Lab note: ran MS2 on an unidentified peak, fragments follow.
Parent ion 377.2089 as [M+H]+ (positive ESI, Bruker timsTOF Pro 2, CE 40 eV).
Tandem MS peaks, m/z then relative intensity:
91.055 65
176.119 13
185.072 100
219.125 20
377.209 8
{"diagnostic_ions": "91.055 = benzyl/tropylium", "formula": "C21H24N6O", "groups": "amide; benzene ring; piperidine; pyrazole", "smiles": "n1(Cc2ccccc2)cc(C(=O)N2CCCC(c3nnc4n3CCC4)C2)cn1", "name": "1-(1-benzyl-1H-pyrazole-4-carbonyl)-3-{5H,6H,7H-pyrrolo[2,1-c][1,2,4]triazol-3-yl}piperidine"}
